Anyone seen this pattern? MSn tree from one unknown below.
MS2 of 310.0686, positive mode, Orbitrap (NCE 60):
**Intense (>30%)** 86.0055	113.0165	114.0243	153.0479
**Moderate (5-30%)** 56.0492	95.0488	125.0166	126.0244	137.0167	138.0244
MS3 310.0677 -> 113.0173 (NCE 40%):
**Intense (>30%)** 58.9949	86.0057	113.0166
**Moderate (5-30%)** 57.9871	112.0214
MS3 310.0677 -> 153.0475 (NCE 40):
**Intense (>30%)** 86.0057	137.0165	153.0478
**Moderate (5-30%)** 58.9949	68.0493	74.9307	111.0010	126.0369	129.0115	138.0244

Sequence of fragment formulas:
C13H16N3O2S2+ -(C9H11NO2S)-> C4H5N2S+
C13H16N3O2S2+ -(C6H7NO2S)-> C7H9N2S+
adduct: [M+H]+
formula: C13H15N3O2S2
smiles: O=S(=O)(NC1CCN(c2nccs2)C1)c1ccccc1
